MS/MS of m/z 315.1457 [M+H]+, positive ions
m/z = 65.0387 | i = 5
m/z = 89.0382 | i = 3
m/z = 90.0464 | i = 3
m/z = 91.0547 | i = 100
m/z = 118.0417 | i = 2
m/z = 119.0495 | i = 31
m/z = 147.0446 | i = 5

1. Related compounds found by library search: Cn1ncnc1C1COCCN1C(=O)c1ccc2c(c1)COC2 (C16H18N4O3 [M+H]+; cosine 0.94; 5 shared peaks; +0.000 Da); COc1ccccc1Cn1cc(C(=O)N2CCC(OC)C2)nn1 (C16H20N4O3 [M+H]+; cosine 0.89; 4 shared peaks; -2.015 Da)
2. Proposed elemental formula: C16H18N4O3
3. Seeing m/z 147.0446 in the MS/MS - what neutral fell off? C7H12N4O
4. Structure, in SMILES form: COC1CN(C(=O)c2ccc3c(c2)COC3)CC1c1c[nH]nn1
5. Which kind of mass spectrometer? Bruker timsTOF Pro 2
6. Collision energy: 60 eV
7. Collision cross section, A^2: 175.8
